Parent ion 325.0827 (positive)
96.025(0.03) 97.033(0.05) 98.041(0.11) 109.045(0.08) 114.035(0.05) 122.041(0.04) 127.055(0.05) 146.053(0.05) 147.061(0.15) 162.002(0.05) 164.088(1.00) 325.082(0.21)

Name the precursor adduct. [M+H]+
Which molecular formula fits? C15H14F2N2O2S
Major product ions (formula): 147.061 C10H8F+, 127.055 C10H7+, 109.045 C7H6F+
What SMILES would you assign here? O=S(=O)(c1cncc(F)c1)N1CCCC1c1cccc(F)c1
Which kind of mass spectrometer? Bruker timsTOF Pro 2
Collision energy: stepped 20/40/60 eV
